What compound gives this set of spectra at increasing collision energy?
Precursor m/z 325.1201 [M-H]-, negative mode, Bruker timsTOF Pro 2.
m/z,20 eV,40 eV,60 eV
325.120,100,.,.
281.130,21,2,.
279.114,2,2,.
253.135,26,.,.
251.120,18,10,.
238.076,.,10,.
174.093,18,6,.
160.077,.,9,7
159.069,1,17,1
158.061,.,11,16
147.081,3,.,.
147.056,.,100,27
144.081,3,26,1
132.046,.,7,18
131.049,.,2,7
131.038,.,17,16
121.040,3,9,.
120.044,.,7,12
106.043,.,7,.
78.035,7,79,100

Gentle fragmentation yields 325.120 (C18H17N2O4-) as the main ion, while stronger fragmentation makes 78.035 (C5H4N-) the main ion.
List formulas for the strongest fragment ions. 281.130 C17H17N2O2-; 253.135 C16H17N2O-; 251.120 C16H15N2O-; 238.076 C14H10N2O2-; 174.093 C11H12NO-; 158.061 C10H8NO-; 147.056 C8H7N2O-; 144.081 C10H10N-
Chemical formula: C18H18N2O4
Best-matching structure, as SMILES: COc1ccc2c(c1)N(C(=O)c1ccnc(C(=O)O)c1)CCCC2
